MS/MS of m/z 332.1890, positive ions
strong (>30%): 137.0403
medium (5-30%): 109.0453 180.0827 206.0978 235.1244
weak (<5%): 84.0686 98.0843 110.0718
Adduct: [M+H]+
Candidate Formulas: C9H24ClF2N9 (+1.8 ppm), C15H27FN3O2P (-2.3 ppm), C17H22FN5O (+2.7 ppm), C17H30FNS2 (+4.1 ppm), C14H26FN5OS (-7.5 ppm); 24 CHNOPSFCl formulas within 10 ppm
Formula: C17H22FN5O
Precursor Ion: C17H23FN5O+
Fragments: 235.1244 C13H16FN2O+; 206.0978 C12H13FNO+; 180.0827 C10H11FNO+; 137.0403 C8H6FO+; 109.0453 C7H6F+
Diagnostic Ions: 109.0453 = fluorobenzyl
Rdbe: 9
Smiles: CCc1nc(CN2CCN(C(=O)c3ccc(C)c(F)c3)CC2)n[nH]1
Instrument: Bruker timsTOF Pro 2
Collision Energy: 40 eV
Ccs: 186.7
